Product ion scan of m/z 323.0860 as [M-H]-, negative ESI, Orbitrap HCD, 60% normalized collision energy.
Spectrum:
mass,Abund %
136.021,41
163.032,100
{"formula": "C18H16N2O2S", "smiles": "c1cc(CC(=O)Nc2nc3ccc(C)cc3s2)cc2c1OCC2"}
